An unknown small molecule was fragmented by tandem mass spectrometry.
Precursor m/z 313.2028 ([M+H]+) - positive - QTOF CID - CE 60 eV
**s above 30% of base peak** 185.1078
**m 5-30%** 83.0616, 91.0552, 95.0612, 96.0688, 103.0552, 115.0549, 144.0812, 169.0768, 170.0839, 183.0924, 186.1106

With [M+H]+ as the ion type, we get M = 313.2028 - 1.0073 = 312.1955.
With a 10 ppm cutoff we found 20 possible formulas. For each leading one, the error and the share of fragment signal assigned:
C18H24N4O +1.6 ppm, 96%
C8H22F2N10O +2.9 ppm, 80%
C10H28N6O3S +3.7 ppm, 69%
C11H21FN10 +6.6 ppm, 90%
Note: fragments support C18H24N4O best. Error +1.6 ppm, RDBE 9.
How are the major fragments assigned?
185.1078 C12H13N2+, loss of C6H12N2O
183.0924 C12H11N2+, loss of C6H14N2O
170.0839 C11H10N2+, loss of C7H15N2O
169.0768 C11H9N2+, loss of C7H16N2O
96.0688 C5H8N2+, loss of C13H17N2O
Matched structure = 3-cyclobutyl-3-methyl-1-[2-(1-methyl-1H-imidazol-2-yl)-1-phenylethyl]urea, C18H24N4O, CN(C(=O)NC(Cc1nccn1C)c1ccccc1)C1CCC1
Positional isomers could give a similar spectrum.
